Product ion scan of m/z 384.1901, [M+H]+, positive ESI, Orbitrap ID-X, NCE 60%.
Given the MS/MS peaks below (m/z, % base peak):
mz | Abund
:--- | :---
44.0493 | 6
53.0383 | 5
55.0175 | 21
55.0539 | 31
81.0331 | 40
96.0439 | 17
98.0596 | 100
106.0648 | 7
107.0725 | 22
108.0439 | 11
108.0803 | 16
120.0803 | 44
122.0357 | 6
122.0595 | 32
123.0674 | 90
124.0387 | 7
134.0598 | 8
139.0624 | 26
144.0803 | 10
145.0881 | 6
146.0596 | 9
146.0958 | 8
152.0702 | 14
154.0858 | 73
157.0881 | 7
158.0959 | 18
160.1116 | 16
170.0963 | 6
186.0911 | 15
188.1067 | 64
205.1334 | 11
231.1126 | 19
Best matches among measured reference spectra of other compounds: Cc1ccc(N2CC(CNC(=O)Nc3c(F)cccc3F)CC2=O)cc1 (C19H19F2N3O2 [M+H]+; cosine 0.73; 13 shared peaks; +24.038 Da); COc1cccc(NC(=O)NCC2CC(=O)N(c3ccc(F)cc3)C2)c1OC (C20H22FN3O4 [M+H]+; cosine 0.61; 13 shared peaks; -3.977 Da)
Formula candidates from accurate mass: C11H26ClF4N7O (+1.2 ppm), C17H21N9O2 (+2.6 ppm), C21H25N3O4 (-4.4 ppm); 37 CHNOPSFCl formulas within 5 ppm
Write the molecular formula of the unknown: C21H25N3O4
Groups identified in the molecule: lactam; methoxy; urea; benzene ring
Proposed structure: COc1ccc(NC(=O)NCC2CC(=O)N(c3ccc(C)cc3)C2)cc1OC
